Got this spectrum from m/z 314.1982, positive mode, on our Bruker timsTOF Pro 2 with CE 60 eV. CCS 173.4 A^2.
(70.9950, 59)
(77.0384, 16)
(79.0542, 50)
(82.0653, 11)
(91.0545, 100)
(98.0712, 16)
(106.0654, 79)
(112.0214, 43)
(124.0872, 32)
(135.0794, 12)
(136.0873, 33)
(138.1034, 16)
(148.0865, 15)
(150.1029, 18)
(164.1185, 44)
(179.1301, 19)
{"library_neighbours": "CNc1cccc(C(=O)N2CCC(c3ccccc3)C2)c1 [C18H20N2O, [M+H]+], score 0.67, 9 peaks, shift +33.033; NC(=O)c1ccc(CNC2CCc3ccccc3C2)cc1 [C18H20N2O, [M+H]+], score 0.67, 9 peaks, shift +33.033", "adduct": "[M+H]+", "neutral_mass": "313.1903", "formula": "C17H23N5O", "precursor_ion": "C17H24N5O+", "fragments": "164.1185 C9H14N3+; 150.1029 C8H12N3+; 136.0873 C7H10N3+; 124.0872 C6H10N3+; 106.0654 C7H8N+; 91.0545 C7H7+; 79.0542 C6H7+; 77.0384 C6H5+", "smiles": "CCc1nc(C2CCN(C(C(N)=O)c3ccccc3)CC2)n[nH]1"}
